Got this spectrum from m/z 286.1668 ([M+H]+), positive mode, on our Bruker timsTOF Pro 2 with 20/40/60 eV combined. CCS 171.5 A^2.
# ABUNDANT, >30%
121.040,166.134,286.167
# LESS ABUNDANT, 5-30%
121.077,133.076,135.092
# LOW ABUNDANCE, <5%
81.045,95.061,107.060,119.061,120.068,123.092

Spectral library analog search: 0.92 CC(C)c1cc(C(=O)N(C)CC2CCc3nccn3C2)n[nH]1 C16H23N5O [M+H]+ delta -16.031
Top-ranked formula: C15H19N5O
What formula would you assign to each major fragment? 166.134 C9H16N3+; 135.092 C8H11N2+; 133.076 C8H9N2+; 123.092 C7H11N2+; 121.077 C7H9N2+; 121.040 C6H5N2O+; 119.061 C7H7N2+; 81.045 C4H5N2+
Assigned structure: CN(CC1CCc2nccn2C1)C(=O)Nc1ccncc1
